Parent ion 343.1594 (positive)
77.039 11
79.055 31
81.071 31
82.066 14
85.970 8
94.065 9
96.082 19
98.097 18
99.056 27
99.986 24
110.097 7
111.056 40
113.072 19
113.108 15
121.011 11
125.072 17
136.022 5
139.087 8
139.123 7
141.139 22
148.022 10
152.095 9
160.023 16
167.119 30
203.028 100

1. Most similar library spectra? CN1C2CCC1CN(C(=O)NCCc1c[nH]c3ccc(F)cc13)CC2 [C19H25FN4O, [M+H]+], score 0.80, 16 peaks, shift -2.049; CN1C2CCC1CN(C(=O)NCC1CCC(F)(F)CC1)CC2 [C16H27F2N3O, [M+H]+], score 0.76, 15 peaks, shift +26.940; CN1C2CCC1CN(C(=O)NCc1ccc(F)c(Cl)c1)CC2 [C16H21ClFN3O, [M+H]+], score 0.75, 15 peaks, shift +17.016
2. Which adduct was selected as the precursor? [M+H]+
3. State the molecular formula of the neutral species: C18H22N4OS
4. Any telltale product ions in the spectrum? 77.039 = phenyl
5. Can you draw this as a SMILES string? CN1C2CCC1CN(C(=O)Nc1cc(-c3ccccc3)ns1)CC2
6. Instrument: Bruker timsTOF Pro 2
7. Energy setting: 60 eV
8. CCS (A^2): 188.8
